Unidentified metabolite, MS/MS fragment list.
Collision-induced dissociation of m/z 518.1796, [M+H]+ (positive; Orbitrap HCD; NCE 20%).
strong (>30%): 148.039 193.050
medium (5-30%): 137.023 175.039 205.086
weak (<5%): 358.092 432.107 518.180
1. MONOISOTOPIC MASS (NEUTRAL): 517.1737
2. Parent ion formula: C29H28NO8+
3. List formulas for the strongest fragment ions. 205.086 C12H13O3+; 193.050 C10H9O4+; 175.039 C10H7O3+; 148.039 C8H6NO2+; 137.023 C7H5O3+
4. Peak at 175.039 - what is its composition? C10H7O3+
5. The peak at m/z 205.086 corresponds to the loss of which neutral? C17H15NO5
6. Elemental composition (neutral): C29H27NO8
7. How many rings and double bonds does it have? 17
8. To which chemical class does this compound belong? Benzene and substituted derivatives / Benzophenones
9. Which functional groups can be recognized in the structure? carboxylic acid, ketone, phenol, benzene ring
10. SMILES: O=C(O)CCc1cc(C(=O)c2ccc(OC3CCCC3)cc2O)ccc1OCc1ccc2c(=O)[nH]oc2c1
